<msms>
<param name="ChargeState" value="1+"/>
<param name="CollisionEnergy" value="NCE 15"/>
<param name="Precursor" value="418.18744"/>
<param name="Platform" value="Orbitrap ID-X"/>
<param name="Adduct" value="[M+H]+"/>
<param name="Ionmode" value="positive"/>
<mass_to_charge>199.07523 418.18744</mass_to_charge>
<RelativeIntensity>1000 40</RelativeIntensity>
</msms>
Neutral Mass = 417.1801
Formula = C23H23N5O3
Fragments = 199.07523 C13H11O2+
Groups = amide, benzene ring, pyrazole, pyrimidine
Smiles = c1cccc2ccc(OCC)c(C(=O)Nc3cc(C)nn3-c3nc(=O)cc(CC)[nH]3)c12
